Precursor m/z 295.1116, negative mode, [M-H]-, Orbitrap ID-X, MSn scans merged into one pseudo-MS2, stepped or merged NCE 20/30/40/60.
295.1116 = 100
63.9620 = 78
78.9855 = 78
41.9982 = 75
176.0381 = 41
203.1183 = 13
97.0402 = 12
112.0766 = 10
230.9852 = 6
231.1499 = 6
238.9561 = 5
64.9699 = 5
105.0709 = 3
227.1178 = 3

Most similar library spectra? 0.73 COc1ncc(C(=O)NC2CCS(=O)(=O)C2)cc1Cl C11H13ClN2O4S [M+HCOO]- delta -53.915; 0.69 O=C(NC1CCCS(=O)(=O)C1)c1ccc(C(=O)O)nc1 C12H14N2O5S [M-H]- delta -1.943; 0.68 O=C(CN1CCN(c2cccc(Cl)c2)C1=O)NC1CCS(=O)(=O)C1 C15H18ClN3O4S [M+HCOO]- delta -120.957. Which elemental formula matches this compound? C14H20N2O3S. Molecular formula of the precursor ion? C14H19N2O3S-. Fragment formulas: 203.1183 C12H15N2O-; 176.0381 C6H10NO3S-; 78.9855 CH3O2S-; 63.9620 O2S-; 41.9982 CNO-. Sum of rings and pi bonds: 6. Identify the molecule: 4-{[(3-methylphenyl)methyl]amino}-1,1-dioxo-1lambda6-thiane-4-carboxamide. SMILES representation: C1(NCc2cccc(C)c2)(C(N)=O)CCS(=O)(=O)CC1.
